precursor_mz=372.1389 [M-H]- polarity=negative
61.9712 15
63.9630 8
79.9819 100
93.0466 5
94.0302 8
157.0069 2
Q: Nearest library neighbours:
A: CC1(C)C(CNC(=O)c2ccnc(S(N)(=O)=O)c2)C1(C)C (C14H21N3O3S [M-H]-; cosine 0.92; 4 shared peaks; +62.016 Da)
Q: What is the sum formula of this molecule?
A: C19H23N3O3S
Q: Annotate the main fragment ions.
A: 93.0466 C5H5N2-, 79.9819 H2NO2S-, 63.9630 O2S-, 61.9712 NOS-
Q: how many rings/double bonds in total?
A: 10
Q: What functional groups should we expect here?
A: amide, sulfonamide, benzene ring, pyridine
Q: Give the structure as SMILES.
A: CC1(C)CCc2ccccc2C(NC(=O)c2ccnc(S(N)(=O)=O)c2)C1
Q: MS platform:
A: Bruker timsTOF Pro 2
Q: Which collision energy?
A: 60 eV
Q: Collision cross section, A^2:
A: 196.0
